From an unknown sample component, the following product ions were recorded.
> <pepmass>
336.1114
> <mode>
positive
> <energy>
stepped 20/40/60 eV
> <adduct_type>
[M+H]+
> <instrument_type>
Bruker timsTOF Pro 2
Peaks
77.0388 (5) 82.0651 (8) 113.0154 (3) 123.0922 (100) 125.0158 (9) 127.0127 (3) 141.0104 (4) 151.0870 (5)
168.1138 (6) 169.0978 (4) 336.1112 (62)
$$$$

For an [M+H]+ ion, the uncharged species has mass 336.1114 - 1.0073 = 335.1041 Da.
Accurate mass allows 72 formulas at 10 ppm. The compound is C16H18ClN3O3 (+1.4 ppm, 9 rings plus double bonds).
Fragment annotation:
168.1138 C8H14N3O+, loss of C8H5ClO2
151.0870 C8H11N2O+, loss of C8H8ClNO2
141.0104 C7H6ClO+, loss of C9H13N3O2
125.0158 C7H6Cl+, loss of C9H13N3O3; chlorobenzyl
123.0922 C7H11N2+, loss of C9H8ClNO3
113.0154 C6H6Cl+, loss of C10H13N3O3
77.0388 C6H5+, loss of C10H14ClN3O3; phenyl
Interpreted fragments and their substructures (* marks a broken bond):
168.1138 *NC(=O)Cc1c(C)nn(C)c1C
151.0870 *C(=O)Cc1c(C)nn(C)c1C
125.0158 *C(*)c1ccc(Cl)cc1
123.0922 *Cc1c(C)nn(C)c1C
Correct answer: n1(C)nc(C)c(CC(=O)NC(C(=O)O)c2ccc(Cl)cc2)c1C with formula C16H18ClN3O3
Heads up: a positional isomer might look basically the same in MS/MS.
